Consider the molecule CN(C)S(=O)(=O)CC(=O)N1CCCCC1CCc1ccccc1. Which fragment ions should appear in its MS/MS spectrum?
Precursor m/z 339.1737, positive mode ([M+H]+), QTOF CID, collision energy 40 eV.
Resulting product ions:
<mz>70.065 84.081 91.055 98.097 105.071 110.097 112.077 117.071 129.071 131.086 143.086 148.043 160.113 171.118 173.133 188.144 202.159 216.138 230.154 294.115</mz>
<I>0.10 0.46 1.00 0.79 0.34 0.10 0.47 0.86 0.26 0.64 0.17 0.10 0.10 0.19 0.24 0.70 0.19 0.39 0.21 0.15</I>
